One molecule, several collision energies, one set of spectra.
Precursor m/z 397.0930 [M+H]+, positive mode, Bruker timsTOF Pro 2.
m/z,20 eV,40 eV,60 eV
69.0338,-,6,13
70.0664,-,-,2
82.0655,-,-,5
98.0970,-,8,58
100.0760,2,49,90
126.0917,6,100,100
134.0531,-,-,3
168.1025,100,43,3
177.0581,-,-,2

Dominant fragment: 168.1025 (C9H14NO2+) at low energy, 126.0917 (C7H12NO+) at high energy.
{"formula": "C18H22BrFN2O2", "smiles": "CC(CC(=O)N1CCc2c(Br)ccc(F)c2C1)N1CCCCC1=O"}
